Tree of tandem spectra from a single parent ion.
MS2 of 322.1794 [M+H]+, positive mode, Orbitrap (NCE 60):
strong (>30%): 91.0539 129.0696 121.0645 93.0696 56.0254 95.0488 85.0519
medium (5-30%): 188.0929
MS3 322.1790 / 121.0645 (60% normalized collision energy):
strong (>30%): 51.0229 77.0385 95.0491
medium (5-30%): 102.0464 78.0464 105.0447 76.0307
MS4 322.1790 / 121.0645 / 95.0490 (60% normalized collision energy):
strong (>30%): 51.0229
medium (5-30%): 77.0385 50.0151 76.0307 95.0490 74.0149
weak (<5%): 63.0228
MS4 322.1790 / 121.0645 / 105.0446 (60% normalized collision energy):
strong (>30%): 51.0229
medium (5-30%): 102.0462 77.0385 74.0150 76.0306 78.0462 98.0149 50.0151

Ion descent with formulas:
C21H24NO2+, minus C13H15NO gives C8H9O+, minus C2H2 gives C6H7O+
1. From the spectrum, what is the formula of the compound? C21H23NO2
2. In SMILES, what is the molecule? C1C(c2ccccc2)CC12CN(C(=O)C(C)Oc1ccccc1)C2
